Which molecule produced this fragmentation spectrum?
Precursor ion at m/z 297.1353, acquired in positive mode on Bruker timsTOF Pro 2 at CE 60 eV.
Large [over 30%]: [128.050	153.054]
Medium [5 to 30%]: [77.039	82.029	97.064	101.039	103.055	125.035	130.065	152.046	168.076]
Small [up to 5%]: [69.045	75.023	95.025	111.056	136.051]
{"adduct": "[M+H]+", "formula": "C16H16N4O2", "groups": "amide; methoxy; benzene ring; pyridine; pyrazole", "smiles": "COc1c(NC(=O)c2nccc3ccccc23)c(C)nn1C"}
